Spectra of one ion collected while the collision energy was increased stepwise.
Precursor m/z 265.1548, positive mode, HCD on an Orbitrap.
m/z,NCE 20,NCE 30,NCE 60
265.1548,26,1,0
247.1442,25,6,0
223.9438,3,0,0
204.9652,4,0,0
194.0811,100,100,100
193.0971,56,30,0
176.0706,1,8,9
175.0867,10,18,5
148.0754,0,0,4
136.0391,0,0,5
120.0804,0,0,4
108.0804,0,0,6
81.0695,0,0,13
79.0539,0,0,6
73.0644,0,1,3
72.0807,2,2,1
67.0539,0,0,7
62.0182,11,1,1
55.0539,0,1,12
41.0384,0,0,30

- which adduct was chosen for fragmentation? [M+H]+
- Top-ranked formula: C14H20N2O3
- What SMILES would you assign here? Cc1cc(=O)c(C(=O)NC(C)(C)CO)cn1C1CC1
